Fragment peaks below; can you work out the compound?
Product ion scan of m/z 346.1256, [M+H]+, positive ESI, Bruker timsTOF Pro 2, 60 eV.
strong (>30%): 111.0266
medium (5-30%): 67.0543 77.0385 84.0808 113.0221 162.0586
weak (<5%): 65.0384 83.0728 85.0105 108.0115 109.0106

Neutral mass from [M+H]+: 346.1256 - 1.0073 = 345.1183 Da.
Accurate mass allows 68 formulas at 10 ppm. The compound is C14H23N3O3S2 (+0.7 ppm, 5 rings plus double bonds).
The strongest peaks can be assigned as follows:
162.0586 C6H12NO2S+, loss of C8H12N2OS
111.0266 C6H7S+, loss of C8H17N3O3S
84.0808 C5H10N+, loss of C9H14N2O3S2; tetrahydropyridinium (piperidine type)
67.0543 C5H7+, loss of C9H17N3O3S2
Here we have 1-(1-methanesulfonylpiperidin-3-yl)-3-methyl-3-[1-(thiophen-2-yl)ethyl]urea, C14H23N3O3S2, whose SMILES is CC(c1cccs1)N(C)C(=O)NC1CCCN(S(C)(=O)=O)C1.
